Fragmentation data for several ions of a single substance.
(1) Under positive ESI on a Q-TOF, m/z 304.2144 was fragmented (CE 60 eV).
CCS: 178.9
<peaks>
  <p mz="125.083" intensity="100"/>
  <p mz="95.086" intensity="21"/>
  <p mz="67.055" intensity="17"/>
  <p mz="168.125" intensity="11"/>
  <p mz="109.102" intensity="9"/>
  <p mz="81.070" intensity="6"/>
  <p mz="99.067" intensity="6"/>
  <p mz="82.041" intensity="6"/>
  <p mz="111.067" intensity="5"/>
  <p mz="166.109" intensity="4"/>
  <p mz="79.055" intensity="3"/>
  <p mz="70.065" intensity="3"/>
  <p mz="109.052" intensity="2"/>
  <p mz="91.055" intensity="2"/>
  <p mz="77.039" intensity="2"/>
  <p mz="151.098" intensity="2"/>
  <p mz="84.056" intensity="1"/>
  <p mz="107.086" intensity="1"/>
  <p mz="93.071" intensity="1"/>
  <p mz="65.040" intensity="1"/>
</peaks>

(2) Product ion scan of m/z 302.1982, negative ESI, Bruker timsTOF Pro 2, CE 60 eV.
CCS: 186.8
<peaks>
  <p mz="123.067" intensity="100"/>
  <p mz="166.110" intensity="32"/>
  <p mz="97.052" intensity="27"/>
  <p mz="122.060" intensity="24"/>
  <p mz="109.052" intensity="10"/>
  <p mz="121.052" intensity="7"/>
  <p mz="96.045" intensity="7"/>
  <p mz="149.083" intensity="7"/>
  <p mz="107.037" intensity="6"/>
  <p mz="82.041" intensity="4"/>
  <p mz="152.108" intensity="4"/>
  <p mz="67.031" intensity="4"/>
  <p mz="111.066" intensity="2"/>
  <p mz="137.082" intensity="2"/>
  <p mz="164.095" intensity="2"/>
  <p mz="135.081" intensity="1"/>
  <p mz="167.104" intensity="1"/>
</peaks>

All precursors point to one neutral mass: 303.2071 from 304.2144 as [M+H]+; 303.2055 from 302.1982 as [M-H]-.
formula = C16H25N5O
fragments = from the [M+H]+ precursor, 168.125 C7H14N5+; 125.083 C5H9N4+; 109.102 C8H13+; 95.086 C7H11+; 67.055 C5H7+
smiles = Cc1n[nH]c(N2CCN(C(=O)CC3CC4CCC3C4)CC2)n1
